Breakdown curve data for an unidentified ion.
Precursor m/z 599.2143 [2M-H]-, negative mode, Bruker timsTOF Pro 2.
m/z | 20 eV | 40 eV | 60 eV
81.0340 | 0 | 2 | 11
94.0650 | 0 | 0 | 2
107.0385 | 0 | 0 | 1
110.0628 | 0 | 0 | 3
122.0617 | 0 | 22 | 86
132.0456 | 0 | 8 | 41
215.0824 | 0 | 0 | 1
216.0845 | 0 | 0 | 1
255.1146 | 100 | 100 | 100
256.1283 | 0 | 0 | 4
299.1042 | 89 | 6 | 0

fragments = 299.1042 C16H15N2O4-, 255.1146 C15H15N2O2-, 132.0456 C8H6NO-, 122.0617 C7H8NO-
formula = C16H16N2O4
smiles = Cc1nc(C2CC2)oc1C(=O)Nc1cccc(CC(=O)O)c1
